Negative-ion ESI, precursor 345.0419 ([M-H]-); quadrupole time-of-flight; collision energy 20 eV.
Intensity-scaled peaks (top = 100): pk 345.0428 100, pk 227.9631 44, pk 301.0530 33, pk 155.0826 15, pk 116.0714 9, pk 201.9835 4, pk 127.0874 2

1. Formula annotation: C14H16Cl2N2O4
2. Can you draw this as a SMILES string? C(NC(=O)CNC(=O)c1ccc(Cl)c(Cl)c1)(C(=O)O)C(C)C
